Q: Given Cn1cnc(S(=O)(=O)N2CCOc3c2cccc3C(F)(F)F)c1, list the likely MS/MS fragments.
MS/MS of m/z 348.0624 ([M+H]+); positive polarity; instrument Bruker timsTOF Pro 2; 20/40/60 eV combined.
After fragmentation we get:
348.0639/100,147.0232/80,83.0616/37,203.0562/12,82.0537/9,202.0482/7,81.0461/7,328.0577/6,174.0537/5,127.0364/4,188.0330/4,154.0473/3,182.0419/2
CCS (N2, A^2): 167.3
